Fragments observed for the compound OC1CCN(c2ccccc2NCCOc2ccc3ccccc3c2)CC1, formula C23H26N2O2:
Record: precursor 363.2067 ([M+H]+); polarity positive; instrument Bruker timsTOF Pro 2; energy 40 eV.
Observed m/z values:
118.066, 14 C8H8N+ | 119.061, 50 C7H7N2+ | 132.069, 23 C8H8N2+ | 133.077, 57 C8H9N2+ | 145.077, 16 C9H9N2+ | 146.085, 22 C9H10N2+ | 147.092, 100 C9H11N2+ | 161.108, 50 C10H13N2+ | 169.065, 15 C12H9O+ | 173.108, 60 C11H13N2+ | 175.124, 47 C11H15N2+ | 187.124, 23 C12H15N2+ | 189.103, 16 C11H13N2O+ | 192.126, 38 C11H16N2O+ | 201.139, 28 C13H17N2+
Ion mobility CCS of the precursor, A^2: 186.8
